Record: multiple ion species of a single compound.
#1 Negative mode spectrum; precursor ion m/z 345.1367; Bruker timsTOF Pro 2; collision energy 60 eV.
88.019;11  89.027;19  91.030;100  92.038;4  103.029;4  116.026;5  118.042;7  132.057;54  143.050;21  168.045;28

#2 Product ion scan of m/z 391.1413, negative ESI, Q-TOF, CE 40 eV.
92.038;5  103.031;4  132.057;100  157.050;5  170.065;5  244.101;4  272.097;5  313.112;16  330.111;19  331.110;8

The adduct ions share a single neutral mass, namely 346.1440 from 345.1367 as [M-H]-; 346.1431 from 391.1413 as [M+HCOO]-.
FORMULA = C20H18N4O2
FRAGMENTS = from the [M-H]- precursor, 168.045 C11H6NO-; 143.050 C10H7O-; 132.057 C7H6N3-; 118.042 C6H4N3-; 116.026 C6H2N3-
SMILES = COc1ccc2ccccc2c1CNC(=O)c1ccc2nnc(C)n2c1
NAME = N-[(2-methoxynaphthalen-1-yl)methyl]-3-methyl-[1,2,4]triazolo[4,3-a]pyridine-6-carboxamide
